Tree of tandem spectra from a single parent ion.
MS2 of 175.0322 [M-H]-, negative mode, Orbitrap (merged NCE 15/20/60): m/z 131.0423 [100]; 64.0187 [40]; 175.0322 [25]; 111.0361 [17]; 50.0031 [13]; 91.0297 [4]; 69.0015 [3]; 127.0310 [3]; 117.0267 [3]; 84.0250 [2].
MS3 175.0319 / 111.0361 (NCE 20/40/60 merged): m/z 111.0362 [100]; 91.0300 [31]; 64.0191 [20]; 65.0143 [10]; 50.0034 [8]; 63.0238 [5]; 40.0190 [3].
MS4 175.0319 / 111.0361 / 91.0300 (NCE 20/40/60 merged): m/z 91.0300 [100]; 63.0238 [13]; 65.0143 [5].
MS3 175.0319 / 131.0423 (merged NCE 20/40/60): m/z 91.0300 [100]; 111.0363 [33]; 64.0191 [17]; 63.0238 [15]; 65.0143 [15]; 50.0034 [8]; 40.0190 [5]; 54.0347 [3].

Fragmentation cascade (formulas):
C6H5F2N2O2-, minus CHFO2 gives C5H4FN2-, minus FH gives C5H3N2-
C6H5F2N2O2-, minus CO2 gives C5H5F2N2-
Formula	C6H6F2N2O2
Smiles	Cn1ncc(C(=O)O)c1C(F)F
